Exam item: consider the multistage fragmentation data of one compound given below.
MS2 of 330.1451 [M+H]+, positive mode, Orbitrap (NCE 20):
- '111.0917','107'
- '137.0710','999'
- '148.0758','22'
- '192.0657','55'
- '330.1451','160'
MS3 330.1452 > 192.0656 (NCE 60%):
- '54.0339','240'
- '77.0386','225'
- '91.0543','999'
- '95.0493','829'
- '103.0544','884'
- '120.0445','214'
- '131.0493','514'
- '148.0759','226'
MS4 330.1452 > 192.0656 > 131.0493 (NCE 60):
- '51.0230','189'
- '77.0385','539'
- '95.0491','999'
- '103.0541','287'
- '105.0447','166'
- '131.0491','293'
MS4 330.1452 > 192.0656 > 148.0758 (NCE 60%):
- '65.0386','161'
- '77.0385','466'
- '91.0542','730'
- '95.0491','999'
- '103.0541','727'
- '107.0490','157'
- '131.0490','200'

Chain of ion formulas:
C17H20N3O4+ -(C7H10N2O)-> C10H10NO3+ -(CH3NO2)-> C9H7O+
C17H20N3O4+ -(C7H10N2O)-> C10H10NO3+ -(CO2)-> C9H10NO+
Question: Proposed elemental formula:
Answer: C17H19N3O4
Question: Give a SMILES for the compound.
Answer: Cc1nn(C)c(C)c1C(=O)N1CCOc2ccccc2C1C(=O)O
Question: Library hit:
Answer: 4-(1,3,5-trimethyl-1H-pyrazole-4-carbonyl)-2,3,4,5-tetrahydro-1,4-benzoxazepine-5-carboxylic acid
